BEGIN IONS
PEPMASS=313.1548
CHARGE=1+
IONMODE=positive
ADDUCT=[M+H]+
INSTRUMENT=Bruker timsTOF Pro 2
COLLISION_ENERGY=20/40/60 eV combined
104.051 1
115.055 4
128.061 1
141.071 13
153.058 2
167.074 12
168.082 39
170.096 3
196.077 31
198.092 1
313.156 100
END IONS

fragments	196.077 C13H10NO+, 168.082 C12H10N+, 167.074 C12H9N+
formula	C18H20N2O3
rdbe	10
smiles	Cc1nc(-c2ccccc2)ccc1C(=O)NCC(C)CC(=O)O
